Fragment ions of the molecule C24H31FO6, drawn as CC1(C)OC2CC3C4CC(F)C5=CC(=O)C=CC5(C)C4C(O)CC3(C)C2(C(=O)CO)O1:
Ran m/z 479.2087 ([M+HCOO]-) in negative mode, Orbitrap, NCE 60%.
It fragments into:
+++ above 30% of base peak: 44.998 | ++ 5-30%: 157.065 [C11H9O-] | + below 5%: 135.045 [C8H7O2-] 107.050 [C7H7O-]
